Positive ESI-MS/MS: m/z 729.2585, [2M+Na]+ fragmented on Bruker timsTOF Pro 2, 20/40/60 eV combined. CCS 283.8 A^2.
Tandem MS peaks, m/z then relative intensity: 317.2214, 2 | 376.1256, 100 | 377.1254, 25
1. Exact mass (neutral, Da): 353.1351
2. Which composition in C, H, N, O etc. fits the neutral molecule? C17H18F3N3O2
3. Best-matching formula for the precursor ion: C34H36F6N6NaO4+
